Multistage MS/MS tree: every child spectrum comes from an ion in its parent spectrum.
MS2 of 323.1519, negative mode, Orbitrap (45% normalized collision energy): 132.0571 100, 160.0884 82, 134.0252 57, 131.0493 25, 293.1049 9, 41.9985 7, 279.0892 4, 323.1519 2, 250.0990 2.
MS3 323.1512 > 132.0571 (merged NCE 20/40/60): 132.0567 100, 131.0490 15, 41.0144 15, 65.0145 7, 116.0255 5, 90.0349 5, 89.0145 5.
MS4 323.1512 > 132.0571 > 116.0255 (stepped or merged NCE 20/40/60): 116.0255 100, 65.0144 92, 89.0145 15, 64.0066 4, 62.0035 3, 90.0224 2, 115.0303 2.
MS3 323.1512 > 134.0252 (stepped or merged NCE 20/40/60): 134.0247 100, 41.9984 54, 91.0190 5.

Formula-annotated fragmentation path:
C18H19N4O2- -(C11H13NO2)-> C7H6N3- -(CH4)-> C6H2N3-
C18H19N4O2- -(C11H15N3)-> C7H4NO2-
{"adduct": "[M-H]-", "formula": "C18H20N4O2", "smiles": "CCOc1cccc(NC(=O)c2cc3cnn(CC)c3nc2C)c1"}
